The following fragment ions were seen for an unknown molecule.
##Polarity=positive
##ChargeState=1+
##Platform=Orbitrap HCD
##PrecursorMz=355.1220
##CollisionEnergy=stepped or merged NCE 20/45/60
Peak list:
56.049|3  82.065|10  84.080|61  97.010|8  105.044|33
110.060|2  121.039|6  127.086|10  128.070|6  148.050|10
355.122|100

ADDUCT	[M+H]+
FORMULA	C18H18N4O2S
GROUPS	amide; pyridine; piperidine; thiophene
SMILES	c1(CC(=O)N2CCCCC2c2nc(-c3ccncc3)no2)ccsc1
NAME	1-{2-[3-(PYRIDIN-4-YL)-1,2,4-OXADIAZOL-5-YL]PIPERIDIN-1-YL}-2-(THIOPHEN-3-YL)ETHAN-1-ONE
